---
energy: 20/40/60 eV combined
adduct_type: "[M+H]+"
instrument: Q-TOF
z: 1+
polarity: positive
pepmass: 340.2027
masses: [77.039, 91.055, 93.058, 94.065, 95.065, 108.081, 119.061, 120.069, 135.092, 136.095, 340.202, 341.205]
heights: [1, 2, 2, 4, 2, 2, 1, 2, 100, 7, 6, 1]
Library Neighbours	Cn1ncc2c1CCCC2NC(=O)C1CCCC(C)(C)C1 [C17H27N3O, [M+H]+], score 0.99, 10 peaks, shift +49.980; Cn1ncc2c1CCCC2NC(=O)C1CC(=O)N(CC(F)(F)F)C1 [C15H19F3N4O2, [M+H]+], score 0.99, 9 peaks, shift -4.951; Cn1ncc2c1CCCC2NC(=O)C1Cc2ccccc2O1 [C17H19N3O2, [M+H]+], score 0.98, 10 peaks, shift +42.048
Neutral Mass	339.1947
Formula	C20H25N3O2
Precursor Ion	C20H26N3O2+
Fragments	135.092 C8H11N2+, 94.065 C6H8N+
Rdbe	10
Smiles	Cn1ncc2c1CCCC2NC(=O)C1(c2ccccc2)CCOCC1
